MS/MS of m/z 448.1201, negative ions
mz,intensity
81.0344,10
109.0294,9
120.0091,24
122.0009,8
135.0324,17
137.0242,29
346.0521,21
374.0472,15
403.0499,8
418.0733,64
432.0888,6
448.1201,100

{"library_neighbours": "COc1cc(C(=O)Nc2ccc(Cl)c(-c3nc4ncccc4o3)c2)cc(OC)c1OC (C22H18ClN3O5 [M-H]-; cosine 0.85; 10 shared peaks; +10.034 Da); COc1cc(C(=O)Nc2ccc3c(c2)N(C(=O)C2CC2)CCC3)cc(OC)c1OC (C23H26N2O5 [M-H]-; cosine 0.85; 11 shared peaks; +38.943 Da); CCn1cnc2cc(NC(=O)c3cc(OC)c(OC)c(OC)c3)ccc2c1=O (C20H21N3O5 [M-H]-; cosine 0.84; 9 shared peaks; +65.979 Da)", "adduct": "[M-H]-", "candidate_formulas": "C25H20FNO6 (-0.2 ppm), C13H23F3N5O7P (-3.0 ppm), C14H23ClF3N5O6 (-3.4 ppm), C21H22ClF2N5S (+4.7 ppm); 119 CHNOPSFCl formulas within 5 ppm", "formula": "C25H20FNO6", "fragments": "432.0888 C24H15FNO6-, 418.0733 C23H13FNO6-", "groups": "amide; methoxy; benzene ring; aryl fluoride", "smiles": "COc1cc(C(=O)Nc2ccc3oc(-c4ccccc4F)cc(=O)c3c2)cc(OC)c1OC", "instrument": "Orbitrap ID-X, MSn scans merged into one pseudo-MS2", "collision_energy": "merged NCE 20/40/45/60"}
